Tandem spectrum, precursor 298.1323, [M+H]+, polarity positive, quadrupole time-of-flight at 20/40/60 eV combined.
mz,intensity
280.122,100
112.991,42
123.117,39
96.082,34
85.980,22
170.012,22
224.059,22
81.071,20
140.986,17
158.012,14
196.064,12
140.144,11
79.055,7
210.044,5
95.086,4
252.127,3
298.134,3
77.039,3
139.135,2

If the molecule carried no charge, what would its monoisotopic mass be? 297.1244
Which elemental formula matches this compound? C14H20ClN3O2
Number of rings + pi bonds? 6
What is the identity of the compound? [1-(5-chloropyrimidine-4-carbonyl)-2-(2-methylpropyl)pyrrolidin-2-yl]methanol
Molecular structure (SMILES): CC(C)CC1(CO)CCCN1C(=O)c1ncncc1Cl
